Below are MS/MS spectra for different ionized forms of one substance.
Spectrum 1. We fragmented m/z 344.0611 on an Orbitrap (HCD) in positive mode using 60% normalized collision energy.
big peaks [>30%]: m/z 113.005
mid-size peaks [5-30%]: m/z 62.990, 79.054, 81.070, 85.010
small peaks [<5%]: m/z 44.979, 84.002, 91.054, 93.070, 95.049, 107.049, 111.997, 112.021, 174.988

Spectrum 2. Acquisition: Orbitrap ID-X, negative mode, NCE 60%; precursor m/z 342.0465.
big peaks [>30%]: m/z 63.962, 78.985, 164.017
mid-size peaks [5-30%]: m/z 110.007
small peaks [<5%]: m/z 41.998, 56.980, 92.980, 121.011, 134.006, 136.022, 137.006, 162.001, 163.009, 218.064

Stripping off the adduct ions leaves 343.0538 from 344.0611 as [M+H]+, 343.0538 from 342.0465 as [M-H]-.
Question: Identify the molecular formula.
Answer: C14H17NO5S2
Question: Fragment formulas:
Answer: from the [M+H]+ precursor, 174.988 C6H7O2S2+, 85.010 C4H5S+, 81.070 C6H9+, 79.054 C6H7+, 62.990 CH3OS+
Question: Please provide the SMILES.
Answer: CS(=O)(=O)c1ccc(CNC(=O)C2(C(=O)O)CC=CCC2)s1
